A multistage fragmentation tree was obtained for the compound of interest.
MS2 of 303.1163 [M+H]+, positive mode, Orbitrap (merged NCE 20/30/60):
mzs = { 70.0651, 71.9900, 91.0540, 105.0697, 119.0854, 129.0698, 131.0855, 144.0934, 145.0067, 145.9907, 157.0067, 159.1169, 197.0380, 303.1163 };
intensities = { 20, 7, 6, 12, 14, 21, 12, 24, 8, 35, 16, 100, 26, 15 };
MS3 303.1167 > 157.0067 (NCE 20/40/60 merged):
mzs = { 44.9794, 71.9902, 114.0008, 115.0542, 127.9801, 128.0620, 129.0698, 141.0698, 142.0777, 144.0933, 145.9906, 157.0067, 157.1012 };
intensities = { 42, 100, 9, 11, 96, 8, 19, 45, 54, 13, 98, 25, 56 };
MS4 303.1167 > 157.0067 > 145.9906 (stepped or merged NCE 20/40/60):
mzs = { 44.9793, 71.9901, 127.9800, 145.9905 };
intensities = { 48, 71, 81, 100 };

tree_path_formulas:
C16H19N2O2S+ -(C11H14)-> C5H5N2O2S+
Q: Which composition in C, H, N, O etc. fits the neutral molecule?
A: C16H18N2O2S
Q: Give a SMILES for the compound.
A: N1(C(=O)c2csc(=O)[nH]2)CCCC1c1cccc(C)c1C
